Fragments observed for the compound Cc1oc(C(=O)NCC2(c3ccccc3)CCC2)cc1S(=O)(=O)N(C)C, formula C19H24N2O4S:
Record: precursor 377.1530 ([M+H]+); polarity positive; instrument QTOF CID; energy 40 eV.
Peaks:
91.0551 100
117.0708 4
140.0349 7
145.1020 5
172.9909 6
188.0020 7
216.0332 17
233.0597 13
